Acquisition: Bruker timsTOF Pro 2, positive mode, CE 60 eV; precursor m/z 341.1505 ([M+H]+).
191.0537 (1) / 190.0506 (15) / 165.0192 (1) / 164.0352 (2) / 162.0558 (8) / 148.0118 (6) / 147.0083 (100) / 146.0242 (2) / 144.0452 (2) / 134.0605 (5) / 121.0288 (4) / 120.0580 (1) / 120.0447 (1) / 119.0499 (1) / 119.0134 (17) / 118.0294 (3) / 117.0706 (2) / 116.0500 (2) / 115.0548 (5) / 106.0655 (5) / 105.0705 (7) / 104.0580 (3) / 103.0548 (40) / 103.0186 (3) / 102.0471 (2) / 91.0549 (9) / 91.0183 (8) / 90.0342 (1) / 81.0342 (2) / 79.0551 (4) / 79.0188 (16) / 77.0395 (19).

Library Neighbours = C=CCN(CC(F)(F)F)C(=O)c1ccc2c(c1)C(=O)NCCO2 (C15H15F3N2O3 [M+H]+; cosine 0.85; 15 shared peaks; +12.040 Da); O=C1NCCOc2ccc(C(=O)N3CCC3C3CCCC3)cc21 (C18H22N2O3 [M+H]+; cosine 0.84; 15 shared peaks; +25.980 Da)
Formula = C19H20N2O4
Fragments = 190.0506 C10H8NO3+; 162.0558 C9H8NO2+; 147.0083 C8H3O3+; 119.0134 C7H3O2+; 103.0548 C8H7+; 91.0549 C7H7+; 91.0183 C6H3O+; 77.0395 C6H5+
Smiles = COCC(NC(=O)c1ccc2c(c1)C(=O)NCCO2)c1ccccc1
Name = N-(2-methoxy-1-phenylethyl)-5-oxo-2,3,4,5-tetrahydro-1,4-benzoxazepine-7-carboxamide
